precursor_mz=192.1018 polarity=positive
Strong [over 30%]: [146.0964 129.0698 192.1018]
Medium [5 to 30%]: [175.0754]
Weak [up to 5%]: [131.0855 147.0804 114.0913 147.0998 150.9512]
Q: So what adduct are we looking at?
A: [M+H]+
Q: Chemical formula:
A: C11H13NO2
Q: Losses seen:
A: H3N (ammonia) to 175.0754, CH2O2 (formic acid (or H2O + CO)) to 146.0964
Q: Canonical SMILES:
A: c1ccc2c(c1)CCC(N)(C(=O)O)C2
Q: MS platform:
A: Orbitrap ID-X
Q: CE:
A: NCE 15
